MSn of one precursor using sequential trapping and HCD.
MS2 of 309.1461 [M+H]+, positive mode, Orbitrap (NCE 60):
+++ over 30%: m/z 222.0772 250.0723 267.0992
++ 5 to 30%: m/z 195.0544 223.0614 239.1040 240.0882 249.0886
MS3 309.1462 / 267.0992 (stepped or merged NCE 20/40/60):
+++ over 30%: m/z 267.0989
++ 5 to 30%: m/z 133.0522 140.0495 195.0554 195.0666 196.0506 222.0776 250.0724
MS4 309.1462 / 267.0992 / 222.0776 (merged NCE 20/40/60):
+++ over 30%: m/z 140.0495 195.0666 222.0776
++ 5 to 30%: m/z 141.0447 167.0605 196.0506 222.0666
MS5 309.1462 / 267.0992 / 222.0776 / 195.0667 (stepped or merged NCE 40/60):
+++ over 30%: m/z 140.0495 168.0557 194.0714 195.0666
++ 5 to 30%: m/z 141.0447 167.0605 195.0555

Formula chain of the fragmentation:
C16H17N6O+, minus C3H6 gives C13H11N6O+, minus CH3NO gives C12H8N5+, minus CHN gives C11H7N4+
Formula	C16H16N6O
Class	Indoles and derivatives / Hydroxyindoles
Smiles	n1(C(C)C)nc(-c2cc3cc(O)ccc3[nH]2)c2c(N)ncnc21
